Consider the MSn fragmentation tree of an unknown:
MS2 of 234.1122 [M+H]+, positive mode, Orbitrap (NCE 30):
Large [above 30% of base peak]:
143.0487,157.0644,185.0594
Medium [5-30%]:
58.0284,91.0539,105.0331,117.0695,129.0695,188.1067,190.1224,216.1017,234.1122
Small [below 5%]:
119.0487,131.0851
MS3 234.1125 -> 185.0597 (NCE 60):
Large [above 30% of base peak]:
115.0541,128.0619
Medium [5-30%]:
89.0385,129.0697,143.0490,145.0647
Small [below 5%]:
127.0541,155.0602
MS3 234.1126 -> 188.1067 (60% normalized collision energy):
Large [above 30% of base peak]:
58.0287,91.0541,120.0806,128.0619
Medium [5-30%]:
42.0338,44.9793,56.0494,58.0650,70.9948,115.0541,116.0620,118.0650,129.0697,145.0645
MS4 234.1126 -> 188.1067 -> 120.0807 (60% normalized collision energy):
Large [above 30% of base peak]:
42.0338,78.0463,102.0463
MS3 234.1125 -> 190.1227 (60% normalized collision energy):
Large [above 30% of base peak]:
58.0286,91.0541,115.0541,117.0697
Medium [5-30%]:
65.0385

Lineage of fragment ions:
C13H16NO3+ -(CH7NO)-> C12H9O2+
C13H16NO3+ -(CH2O2)-> C12H14NO+ -(C4H4O)-> C8H10N+
C13H16NO3+ -(CO2)-> C12H16NO+
Question: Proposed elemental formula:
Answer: C13H15NO3
Question: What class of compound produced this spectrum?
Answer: Organoheterocyclic compounds / Piperidines
Question: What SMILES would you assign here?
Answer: CN1C(=O)CCC(C(=O)O)C1c1ccccc1
